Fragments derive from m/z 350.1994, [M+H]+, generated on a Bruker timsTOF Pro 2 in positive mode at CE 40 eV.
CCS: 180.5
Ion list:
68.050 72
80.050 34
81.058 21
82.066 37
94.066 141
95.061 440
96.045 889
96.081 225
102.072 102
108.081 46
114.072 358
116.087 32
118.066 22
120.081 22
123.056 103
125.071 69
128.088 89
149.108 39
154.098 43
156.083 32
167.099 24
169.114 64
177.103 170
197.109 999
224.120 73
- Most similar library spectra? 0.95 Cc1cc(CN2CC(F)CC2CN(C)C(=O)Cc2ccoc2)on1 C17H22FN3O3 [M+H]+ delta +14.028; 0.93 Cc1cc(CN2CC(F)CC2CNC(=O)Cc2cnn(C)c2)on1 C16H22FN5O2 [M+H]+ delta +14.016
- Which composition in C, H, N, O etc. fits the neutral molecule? C17H24FN5O2
- Which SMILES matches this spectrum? C1C(F)CN(Cc2cc(C)no2)C1CN(C)C(=O)Cc1cnn(C)c1
